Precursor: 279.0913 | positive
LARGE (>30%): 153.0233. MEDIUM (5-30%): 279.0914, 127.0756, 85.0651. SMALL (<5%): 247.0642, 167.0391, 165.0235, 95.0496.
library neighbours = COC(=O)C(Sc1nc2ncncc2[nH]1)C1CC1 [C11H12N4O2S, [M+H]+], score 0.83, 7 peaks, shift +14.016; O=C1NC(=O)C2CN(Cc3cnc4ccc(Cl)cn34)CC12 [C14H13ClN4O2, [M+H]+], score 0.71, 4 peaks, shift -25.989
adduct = [M+H]+
candidate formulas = C12H14N4O2S (+1.0 ppm), C7H17F3N4S2 (-2.3 ppm), C10H16FN2O4P (+3.1 ppm), C9H12F6N2O (-4.9 ppm), C6H16F2N4O4S (-7.2 ppm); 37 CHNOPSFCl formulas within 10 ppm
formula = C12H14N4O2S
fragments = 167.0391 C6H7N4S+, 153.0233 C5H5N4S+, 127.0756 C7H11O2+, 95.0496 C6H7O+, 85.0651 C5H9O+
smiles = COC(=O)CC1(CSc2nc3ncncc3[nH]2)CC1
instrument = Bruker timsTOF Pro 2
collision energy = 20 eV
ccs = 162.6
